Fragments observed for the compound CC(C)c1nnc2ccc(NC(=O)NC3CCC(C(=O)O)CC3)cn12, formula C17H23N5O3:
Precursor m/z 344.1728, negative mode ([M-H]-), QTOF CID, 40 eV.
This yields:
> 30 %: 142.087 [C7H12NO2-]	175.099 [C9H11N4-]
5–30 %: 168.067 [C8H10NO3-]
≤ 5 %: 124.077 [C7H10NO-]
